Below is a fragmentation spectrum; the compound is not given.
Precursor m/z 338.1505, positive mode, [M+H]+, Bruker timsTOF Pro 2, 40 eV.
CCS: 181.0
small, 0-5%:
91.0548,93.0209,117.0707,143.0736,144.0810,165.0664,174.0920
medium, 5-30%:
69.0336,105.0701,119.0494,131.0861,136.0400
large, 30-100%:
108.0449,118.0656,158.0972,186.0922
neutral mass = 337.1426
precursor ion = C19H20N3O3+
fragments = 186.0922 C12H12NO+, 174.0920 C11H12NO+, 158.0972 C11H12N+, 136.0400 C7H6NO2+, 118.0656 C8H8N+, 108.0449 C6H6NO+, 91.0548 C7H7+
formula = C19H19N3O3
rdbe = 12
smiles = COc1ccc(C(=O)NCCc2coc(-c3ccc(C)cc3)n2)nc1
